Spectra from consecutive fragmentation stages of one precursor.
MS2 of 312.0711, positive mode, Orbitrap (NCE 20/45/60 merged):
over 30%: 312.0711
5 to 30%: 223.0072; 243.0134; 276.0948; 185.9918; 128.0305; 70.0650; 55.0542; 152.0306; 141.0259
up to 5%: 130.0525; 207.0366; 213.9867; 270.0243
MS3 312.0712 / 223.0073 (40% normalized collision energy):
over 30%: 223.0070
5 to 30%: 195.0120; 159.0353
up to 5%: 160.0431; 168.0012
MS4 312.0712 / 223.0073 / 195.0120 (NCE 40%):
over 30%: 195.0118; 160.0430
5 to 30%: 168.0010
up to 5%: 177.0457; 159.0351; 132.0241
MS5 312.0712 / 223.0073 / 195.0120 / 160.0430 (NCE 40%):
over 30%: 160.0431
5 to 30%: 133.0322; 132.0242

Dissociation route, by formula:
C14H13ClF2N3O+, minus C4H8FN gives C10H5ClFN2O+, minus CO gives C9H5ClFN2+, minus Cl gives C9H5FN2+
What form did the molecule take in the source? [M+H]+. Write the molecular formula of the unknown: C14H12ClF2N3O. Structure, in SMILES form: O=c1c(Cl)c(N2CCCC2)cnn1-c1ccc(F)cc1F.
